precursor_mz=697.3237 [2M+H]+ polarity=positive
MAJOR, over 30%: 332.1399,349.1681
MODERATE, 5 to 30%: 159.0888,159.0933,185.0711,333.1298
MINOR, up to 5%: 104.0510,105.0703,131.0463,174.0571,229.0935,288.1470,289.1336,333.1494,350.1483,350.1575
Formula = C20H20N4O2
Fragments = 332.1399 C20H18N3O2+, 185.0711 C11H9N2O+, 159.0933 C10H11N2+
Rdbe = 13
Groups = amide, benzene ring, imidazole
Smiles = Cc1ncc(C(=O)NCCc2cccc(C(N)=O)c2)n1-c1ccccc1
Instrument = Bruker timsTOF Pro 2
Collision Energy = 60 eV
Ccs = 254.6
